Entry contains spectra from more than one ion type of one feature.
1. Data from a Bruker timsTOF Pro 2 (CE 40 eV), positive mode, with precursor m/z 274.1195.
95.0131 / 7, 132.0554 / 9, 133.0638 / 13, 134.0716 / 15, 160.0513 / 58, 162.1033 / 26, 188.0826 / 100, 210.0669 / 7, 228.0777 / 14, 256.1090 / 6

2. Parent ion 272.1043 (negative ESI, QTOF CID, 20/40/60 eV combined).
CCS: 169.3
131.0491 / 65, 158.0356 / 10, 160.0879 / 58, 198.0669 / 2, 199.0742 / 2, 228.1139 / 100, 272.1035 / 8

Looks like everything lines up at 273.1122 from 274.1195 as [M+H]+; 273.1116 from 272.1043 as [M-H]- neutral.
Q: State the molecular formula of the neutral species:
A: C14H15N3O3
Q: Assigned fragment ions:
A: from the [M+H]+ precursor, 228.0777 C12H10N3O2+; 188.0826 C10H10N3O+; 162.1033 C9H12N3+; 160.0513 C8H6N3O+; 134.0716 C7H8N3+
Q: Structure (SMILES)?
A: CCn1ncc2ccc(NC(=O)C3(C(=O)O)CC3)cc21
